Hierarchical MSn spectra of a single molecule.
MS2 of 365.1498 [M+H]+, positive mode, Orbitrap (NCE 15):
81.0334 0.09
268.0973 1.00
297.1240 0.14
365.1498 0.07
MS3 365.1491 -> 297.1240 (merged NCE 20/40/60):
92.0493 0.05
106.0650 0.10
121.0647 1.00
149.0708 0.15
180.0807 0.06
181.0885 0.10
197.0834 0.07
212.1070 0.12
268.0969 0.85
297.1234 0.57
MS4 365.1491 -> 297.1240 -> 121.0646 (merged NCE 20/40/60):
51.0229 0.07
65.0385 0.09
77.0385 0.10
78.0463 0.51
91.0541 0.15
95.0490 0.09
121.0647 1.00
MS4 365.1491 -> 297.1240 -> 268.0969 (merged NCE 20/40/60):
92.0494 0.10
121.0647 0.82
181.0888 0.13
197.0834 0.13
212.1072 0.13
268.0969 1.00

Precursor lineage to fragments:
C21H21N2O4+ -(C4H4O)-> C17H17N2O3+ -(C9H8N2O2)-> C8H9O+
C21H21N2O4+ -(C4H4O)-> C17H17N2O3+ -(CH3N)-> C16H14NO3+
Formula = C21H20N2O4
Smiles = COc1ccc(CC(=O)Nc2cccc(C(=O)NCc3ccco3)c2)cc1
Name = N-(2-furylmethyl)-3-{[(4-methoxyphenyl)acetyl]amino}benzamide
